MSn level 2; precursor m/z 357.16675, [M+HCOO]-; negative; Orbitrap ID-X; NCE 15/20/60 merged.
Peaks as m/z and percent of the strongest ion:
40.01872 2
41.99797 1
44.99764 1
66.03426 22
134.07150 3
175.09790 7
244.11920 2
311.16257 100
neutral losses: CH2O2 (formic acid from the adduct) to 311.16257
formula: C16H20N6O
smiles: Cc1nn(C)c(C)c1-c1cc(C(=O)NCCn2cccc2)[nH]n1
